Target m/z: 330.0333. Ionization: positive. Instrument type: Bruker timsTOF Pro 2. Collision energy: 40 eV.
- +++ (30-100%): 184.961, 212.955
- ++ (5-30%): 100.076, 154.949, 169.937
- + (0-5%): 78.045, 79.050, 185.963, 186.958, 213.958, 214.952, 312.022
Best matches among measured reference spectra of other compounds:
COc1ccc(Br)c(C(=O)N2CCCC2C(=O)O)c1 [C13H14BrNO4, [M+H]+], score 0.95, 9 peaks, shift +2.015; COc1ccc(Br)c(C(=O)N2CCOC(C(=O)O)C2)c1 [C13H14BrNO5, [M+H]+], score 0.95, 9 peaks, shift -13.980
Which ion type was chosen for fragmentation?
[M+H]+
Anyone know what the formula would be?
C13H16BrNO4
Write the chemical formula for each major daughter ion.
212.955 C8H6BrO2+, 184.961 C7H6BrO+, 169.937 C6H3BrO+, 154.949 C6H4Br+, 100.076 C5H10NO+
Functional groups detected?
amide, alcohol, methoxy, benzene ring, pyrrolidine, aryl bromide
Library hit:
(3S,5S)-1-(3-bromo-5-methoxybenzoyl)-5-(hydroxymethyl)pyrrolidin-3-ol
Deduced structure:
COc1cc(Br)cc(C(=O)N2CC(O)CC2CO)c1
